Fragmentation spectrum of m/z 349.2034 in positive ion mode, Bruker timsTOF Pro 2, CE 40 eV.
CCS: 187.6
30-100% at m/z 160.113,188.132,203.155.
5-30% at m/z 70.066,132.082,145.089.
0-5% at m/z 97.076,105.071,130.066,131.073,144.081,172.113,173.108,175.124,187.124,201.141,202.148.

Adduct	[M+H]+
Formula	C21H24N4O
Smiles	Cc1cccc(N2CCN(Cc3nnc(-c4ccccc4)o3)CC2)c1C
Name	1-(2,3-dimethylphenyl)-4-[(5-phenyl-1,3,4-oxadiazol-2-yl)methyl]piperazine
